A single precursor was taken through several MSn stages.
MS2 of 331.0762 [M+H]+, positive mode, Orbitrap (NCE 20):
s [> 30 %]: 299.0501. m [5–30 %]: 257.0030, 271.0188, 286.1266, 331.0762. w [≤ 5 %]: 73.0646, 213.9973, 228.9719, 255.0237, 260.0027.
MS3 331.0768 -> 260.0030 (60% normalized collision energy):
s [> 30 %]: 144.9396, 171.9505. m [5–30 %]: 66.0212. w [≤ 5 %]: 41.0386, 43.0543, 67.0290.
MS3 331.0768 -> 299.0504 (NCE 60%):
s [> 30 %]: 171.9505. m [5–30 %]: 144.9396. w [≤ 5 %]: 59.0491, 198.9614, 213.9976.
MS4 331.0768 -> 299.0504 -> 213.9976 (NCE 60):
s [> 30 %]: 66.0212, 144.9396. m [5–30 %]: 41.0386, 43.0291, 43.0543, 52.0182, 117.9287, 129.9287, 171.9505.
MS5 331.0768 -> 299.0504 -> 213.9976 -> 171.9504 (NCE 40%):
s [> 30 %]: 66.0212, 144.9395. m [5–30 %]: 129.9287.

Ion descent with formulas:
C12H20BrN4O2+ -(C4H9N)-> C8H11BrN3O2+
C12H20BrN4O2+ -(CH4O)-> C11H16BrN4O+ -(C4H7NO)-> C7H9BrN3+ -(C3H6)-> C4H3BrN3+
Q: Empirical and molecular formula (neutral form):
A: C12H19BrN4O2
Q: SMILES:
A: COCCCNC(=O)c1nc(NC(C)C)ncc1Br
